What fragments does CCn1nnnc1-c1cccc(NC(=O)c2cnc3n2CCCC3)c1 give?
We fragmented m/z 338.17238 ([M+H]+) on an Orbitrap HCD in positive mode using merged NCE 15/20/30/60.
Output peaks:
81.04458 38 C4H5N2+
82.05241 19 C4H6N2+
94.06499 6 C6H8N+
121.07592 8 C7H9N2+
123.09158 59 C7H11N2+
125.03444 13
149.07088 90 C8H9N2O+
167.08148 34
267.12415 14
282.13509 7
310.16612 100
338.17208 82 C17H20N7O+
